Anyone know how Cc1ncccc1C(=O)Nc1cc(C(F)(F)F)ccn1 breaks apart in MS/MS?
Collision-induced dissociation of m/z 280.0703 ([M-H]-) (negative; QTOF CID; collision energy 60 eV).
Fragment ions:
68.996 216 CF3-; 74.004 178 C5N-
92.996 305; 114.014 187
134.022 942; 141.026 88 C6H3F2N2-
161.032 999 C6H4F3N2-; 162.017 181
CCS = 158.6
